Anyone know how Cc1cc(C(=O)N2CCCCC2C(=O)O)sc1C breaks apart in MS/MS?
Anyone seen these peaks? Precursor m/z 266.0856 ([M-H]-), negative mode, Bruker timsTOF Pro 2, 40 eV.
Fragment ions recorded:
111.0273 <100>
168.0488 <7>
96.0038 <6>
110.0615 <5>
70.9959 <5>
123.0272 <5>
Ion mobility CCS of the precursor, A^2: 167.6
